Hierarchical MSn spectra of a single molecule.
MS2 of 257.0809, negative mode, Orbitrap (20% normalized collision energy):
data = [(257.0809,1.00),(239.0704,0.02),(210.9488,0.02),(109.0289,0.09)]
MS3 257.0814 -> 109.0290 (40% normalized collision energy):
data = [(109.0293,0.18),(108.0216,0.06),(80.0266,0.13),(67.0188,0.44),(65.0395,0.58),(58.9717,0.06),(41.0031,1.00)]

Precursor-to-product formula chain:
C15H13O4- -(C9H8O2)-> C6H5O2-
adduct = [M-H]-
formula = C15H14O4
name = O-Desmethylangolensin
smiles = CC(C(=O)c1ccc(O)cc1O)c1ccc(O)cc1
